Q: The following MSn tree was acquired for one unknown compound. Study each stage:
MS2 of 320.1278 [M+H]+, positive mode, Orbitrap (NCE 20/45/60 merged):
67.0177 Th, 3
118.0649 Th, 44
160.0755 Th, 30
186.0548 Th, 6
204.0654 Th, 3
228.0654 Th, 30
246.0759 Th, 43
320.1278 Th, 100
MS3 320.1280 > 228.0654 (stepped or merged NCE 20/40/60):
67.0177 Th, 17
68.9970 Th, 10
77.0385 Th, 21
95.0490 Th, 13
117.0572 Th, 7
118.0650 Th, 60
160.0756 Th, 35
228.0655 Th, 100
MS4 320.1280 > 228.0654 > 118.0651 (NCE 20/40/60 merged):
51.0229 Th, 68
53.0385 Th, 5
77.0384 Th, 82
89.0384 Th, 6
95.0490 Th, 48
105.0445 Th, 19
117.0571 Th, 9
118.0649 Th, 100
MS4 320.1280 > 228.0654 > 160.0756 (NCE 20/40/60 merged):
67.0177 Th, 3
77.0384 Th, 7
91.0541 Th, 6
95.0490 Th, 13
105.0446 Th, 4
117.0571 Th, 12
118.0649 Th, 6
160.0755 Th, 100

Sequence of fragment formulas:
C20H18NO3+ -(C7H8)-> C13H10NO3+ -(C3O2)-> C10H10NO+
Formula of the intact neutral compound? C20H17NO3. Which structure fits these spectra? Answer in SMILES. CC(=O)c1c(O)cc(=O)n(-c2ccccc2)c1-c1ccc(C)cc1.
